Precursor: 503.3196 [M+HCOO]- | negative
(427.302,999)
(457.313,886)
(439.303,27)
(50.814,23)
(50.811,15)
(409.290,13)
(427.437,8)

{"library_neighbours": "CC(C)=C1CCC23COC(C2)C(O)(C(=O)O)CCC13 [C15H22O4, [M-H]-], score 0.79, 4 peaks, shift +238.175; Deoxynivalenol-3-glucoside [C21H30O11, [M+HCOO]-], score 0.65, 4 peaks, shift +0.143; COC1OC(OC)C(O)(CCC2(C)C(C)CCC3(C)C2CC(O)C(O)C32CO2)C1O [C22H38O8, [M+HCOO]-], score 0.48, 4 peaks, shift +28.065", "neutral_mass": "458.3217", "formula": "C21H42N6O5", "groups": "amide; alcohol; primary amine", "name": "LSKL, Inhibitor of Thrombospondin (TSP-1)", "smiles": "CC(C)CC(N)C(=O)NC(CO)C(=O)NC(CCCCN)C(=O)NC(CC(C)C)C(N)=O", "instrument": "Orbitrap ID-X", "collision_energy": "20% (normalized)"}
